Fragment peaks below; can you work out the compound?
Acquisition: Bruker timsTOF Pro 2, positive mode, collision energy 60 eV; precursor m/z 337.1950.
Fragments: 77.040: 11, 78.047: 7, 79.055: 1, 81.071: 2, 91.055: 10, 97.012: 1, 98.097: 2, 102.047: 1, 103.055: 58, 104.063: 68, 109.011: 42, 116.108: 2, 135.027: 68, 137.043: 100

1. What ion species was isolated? [M+H]+
2. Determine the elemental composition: C18H28N2O2S
3. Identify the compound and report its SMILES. CC(C)Sc1ccc(C(C)NC(=O)N2CCC(CO)CC2)cc1
